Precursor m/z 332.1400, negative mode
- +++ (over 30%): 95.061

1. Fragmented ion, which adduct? [M-H]-
2. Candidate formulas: C12H23N5O4S (+0.6 ppm), C20H19N3O2 (-1.4 ppm), C17H20FN3O3 (-4.8 ppm); 22 CHNOPSFCl formulas within 5 ppm
3. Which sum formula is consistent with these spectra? C20H19N3O2
4. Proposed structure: c1cc(NC(=O)c2cccc(C)c2)ccc1C(=O)n1nc(C)cc1C
5. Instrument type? Orbitrap ID-X
6. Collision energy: NCE 60%
